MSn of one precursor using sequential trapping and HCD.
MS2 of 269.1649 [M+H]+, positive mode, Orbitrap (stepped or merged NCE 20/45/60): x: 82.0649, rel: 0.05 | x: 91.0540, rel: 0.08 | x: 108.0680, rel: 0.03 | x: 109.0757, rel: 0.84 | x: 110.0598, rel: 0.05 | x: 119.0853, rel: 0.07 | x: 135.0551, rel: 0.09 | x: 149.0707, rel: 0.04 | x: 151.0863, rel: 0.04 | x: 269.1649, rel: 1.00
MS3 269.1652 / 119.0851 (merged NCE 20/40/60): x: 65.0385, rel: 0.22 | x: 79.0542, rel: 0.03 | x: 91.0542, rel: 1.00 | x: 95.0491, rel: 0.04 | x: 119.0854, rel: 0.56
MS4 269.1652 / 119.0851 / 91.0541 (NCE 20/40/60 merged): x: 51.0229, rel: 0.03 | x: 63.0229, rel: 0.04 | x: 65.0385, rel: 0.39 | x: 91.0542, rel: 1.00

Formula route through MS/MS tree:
C17H21N2O+, minus C8H10N2O gives C9H11+, minus C2H4 gives C7H7+
FORMULA	C17H20N2O
SMILES	Cc1ccncc1NC(=O)CC(C)(C)c1ccccc1
NAME	3-methyl-N-(4-methylpyridin-3-yl)-3-phenylbutanamide
